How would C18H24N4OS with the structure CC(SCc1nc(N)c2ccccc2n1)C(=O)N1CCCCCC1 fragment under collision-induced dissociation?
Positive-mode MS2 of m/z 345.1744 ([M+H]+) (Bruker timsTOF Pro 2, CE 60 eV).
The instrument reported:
98.0971 3 C6H12N+
102.0343 6
119.0611 20
129.0456 100 C8H5N2+
143.0613 17 C9H7N2+
146.0719 5 C8H8N3+
159.0800 29
173.0175 16 C9H5N2S+
184.0871 2
190.0443 99 C9H8N3S+
Ion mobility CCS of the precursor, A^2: 180.8
